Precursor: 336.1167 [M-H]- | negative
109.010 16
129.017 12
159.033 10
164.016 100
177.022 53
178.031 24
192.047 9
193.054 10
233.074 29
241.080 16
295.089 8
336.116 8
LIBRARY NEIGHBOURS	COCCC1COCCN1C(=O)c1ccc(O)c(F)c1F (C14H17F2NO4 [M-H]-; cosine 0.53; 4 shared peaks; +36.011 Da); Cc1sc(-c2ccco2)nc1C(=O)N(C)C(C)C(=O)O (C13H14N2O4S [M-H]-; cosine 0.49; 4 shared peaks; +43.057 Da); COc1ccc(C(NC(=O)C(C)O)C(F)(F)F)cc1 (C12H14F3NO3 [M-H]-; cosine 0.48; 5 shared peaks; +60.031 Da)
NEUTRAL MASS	337.1238
CANDIDATE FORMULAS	C8H19ClF3N7O2 (-0.3 ppm), C16H17F2N3O3 (+0.5 ppm), C15H25Cl2NO3 (+8.4 ppm); 60 CHNOPSFCl formulas within 10 ppm
FORMULA	C16H17F2N3O3
FRAGMENTS	233.074 C12H10FN2O2-; 178.031 C9H5FNO2-; 164.016 C8H3FNO2-
RDBE	9
GROUPS	amide, phenol, tertiary amine, benzene ring, piperazine, aryl fluoride
SMILES	Cc1cc(CN2CCN(C(=O)c3c(F)ccc(O)c3F)CC2)on1
INSTRUMENT	Bruker timsTOF Pro 2
COLLISION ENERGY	40 eV
CCS	195.0
